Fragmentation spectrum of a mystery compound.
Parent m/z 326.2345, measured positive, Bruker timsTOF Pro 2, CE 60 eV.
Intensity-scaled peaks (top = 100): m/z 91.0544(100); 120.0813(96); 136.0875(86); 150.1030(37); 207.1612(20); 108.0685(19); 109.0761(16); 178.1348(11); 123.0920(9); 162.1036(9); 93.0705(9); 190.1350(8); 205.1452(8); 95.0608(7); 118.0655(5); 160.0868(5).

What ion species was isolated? [M+H]+
Composition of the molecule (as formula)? C19H27N5
Elucidated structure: CNc1ccccc1CNC1CCN(c2cc(C)nc(C)n2)CC1
Exam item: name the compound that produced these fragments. 1-(2,6-dimethylpyrimidin-4-yl)-N-{[2-(methylamino)phenyl]methyl}piperidin-4-amine
